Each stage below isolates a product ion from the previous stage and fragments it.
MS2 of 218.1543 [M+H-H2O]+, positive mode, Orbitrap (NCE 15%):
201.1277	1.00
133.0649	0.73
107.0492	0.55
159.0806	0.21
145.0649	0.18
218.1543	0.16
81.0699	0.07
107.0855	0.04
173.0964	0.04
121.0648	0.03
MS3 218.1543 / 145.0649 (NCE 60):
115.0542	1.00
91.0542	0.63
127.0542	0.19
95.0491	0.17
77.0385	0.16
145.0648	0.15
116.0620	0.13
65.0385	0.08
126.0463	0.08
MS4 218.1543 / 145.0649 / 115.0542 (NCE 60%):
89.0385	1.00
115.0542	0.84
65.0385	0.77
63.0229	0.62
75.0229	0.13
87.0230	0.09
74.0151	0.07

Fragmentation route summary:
C14H20NO+, minus C4H11N gives C10H9O+, minus CH2O gives C9H7+
1. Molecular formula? C14H21NO2
2. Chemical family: Organic oxygen compounds > Organooxygen compounds > Alcohols and polyols
3. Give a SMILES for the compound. NCC(c1ccc(O)cc1)C1(O)CCCCC1
